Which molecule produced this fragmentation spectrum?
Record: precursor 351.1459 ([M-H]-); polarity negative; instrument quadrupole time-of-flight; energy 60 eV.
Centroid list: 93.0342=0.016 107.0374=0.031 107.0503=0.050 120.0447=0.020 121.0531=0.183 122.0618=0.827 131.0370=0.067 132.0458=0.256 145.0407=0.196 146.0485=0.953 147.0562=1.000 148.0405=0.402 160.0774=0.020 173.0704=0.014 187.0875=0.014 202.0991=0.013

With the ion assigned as [M-H]-, the free molecule has mass 351.1459 + 1.0073 = 352.1532.
Elemental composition C19H20N4O3 (-1.0 ppm, RDBE 12), picked from 60 formulas within 10 ppm.
Peak-by-peak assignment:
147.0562 C8H7N2O-, loss of C11H12N2O2
146.0485 C8H6N2O-, loss of C11H13N2O2
145.0407 C8H5N2O-, loss of C11H14N2O2
132.0458 C8H6NO-, loss of C11H13N3O2
Spectrum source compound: Cc1ccc2oc(NCC(O)CNc3nc4cc(C)ccc4o3)nc2c1, C19H20N4O3.
